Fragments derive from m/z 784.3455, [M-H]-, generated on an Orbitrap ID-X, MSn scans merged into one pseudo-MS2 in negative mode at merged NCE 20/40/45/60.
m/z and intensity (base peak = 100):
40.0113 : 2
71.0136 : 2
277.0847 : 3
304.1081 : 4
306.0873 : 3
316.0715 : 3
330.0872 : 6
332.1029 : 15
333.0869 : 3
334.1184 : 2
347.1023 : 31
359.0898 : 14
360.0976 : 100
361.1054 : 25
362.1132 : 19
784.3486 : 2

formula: C43H51N3O11
class: Macrolactams
smiles: COC1C=COC2(C)Oc3c(C)c(O)c4c(O)c(c5c(nc6cc(C)ccn65)c4c3C2=O)NC(=O)C(C)=CC=CC(C)C(O)C(C)C(O)C(C)C(OC(C)=O)C1C
name: Rifaximin
